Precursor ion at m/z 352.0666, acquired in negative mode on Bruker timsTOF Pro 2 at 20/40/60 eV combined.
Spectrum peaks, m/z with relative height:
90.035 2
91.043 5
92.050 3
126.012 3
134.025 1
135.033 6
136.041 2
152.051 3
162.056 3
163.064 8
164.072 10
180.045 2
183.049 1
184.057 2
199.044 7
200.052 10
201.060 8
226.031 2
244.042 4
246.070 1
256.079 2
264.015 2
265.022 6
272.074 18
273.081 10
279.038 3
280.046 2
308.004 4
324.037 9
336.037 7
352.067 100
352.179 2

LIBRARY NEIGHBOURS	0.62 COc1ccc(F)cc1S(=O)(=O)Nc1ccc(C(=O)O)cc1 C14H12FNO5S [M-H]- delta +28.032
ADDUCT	[M-H]-
NEUTRAL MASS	353.0733
FORMULA	C16H16FNO5S
FRAGMENTS	336.037 C15H11FNO5S-, 324.037 C14H11FNO5S-, 265.022 C12H8FNO3S-, 164.072 C9H10NO2-, 163.064 C9H9NO2-
NEUTRAL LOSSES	C2H4 (ethylene) to 324.037
SMILES	CCOC(=O)c1ccc(NS(=O)(=O)c2cc(F)ccc2OC)cc1
